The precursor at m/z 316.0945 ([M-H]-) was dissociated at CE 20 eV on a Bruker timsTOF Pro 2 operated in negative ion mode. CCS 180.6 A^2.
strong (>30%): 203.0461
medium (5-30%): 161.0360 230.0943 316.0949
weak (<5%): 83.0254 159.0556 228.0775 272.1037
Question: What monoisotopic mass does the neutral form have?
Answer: 317.1012
Question: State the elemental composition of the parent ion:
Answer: C15H14N3O5-
Question: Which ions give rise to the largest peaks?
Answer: 272.1037 C14H14N3O3-, 230.0943 C12H12N3O2-, 83.0254 C3H3N2O-
Question: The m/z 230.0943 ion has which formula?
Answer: C12H12N3O2-
Question: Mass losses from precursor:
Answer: CO2 (carbon dioxide) to 272.1037
Question: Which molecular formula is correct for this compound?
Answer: C15H15N3O5
Question: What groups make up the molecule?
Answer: carboxylic acid; amide; benzene ring; morpholine
Question: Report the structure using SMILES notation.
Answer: Cc1nc(-c2cccc(C(=O)N3CCOCC3C(=O)O)c2)no1
